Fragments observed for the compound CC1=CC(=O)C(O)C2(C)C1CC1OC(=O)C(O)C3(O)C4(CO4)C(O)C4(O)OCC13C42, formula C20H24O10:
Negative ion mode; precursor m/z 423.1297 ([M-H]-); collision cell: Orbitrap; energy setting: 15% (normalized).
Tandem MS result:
285.1123	5	C17H17O4-
287.1281	3	C17H19O4-
297.1122	4	C18H17O4-
301.1071	32	C17H17O5-
303.1230	4	C17H19O5-
313.1072	19	C18H17O5-
315.1227	4	C18H19O5-
329.1022	8	C18H17O6-
331.1177	100	C18H19O6-
341.1023	10	C19H17O6-
343.1176	12	C19H19O6-
359.1126	6	C19H19O7-
375.1075	14	C19H19O8-
387.1078	13	C20H19O8-
405.1185	6	C20H21O9-
423.1289	17	C20H23O10-
